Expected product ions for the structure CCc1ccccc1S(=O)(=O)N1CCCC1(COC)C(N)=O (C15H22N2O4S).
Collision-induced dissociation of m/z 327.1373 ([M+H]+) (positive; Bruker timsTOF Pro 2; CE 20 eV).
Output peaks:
Major: 282.1164 [C14H20NO3S+]
Moderate: 105.0705 [C8H9+]	109.0768 [C6H9N2+]	112.0765 [C6H10NO+]	114.0922 [C6H12NO+]	141.1030 [C7H13N2O+]
Minor: 169.0325 [C8H9O2S+]	295.1123 [C14H19N2O3S+]
Collision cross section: 166.7
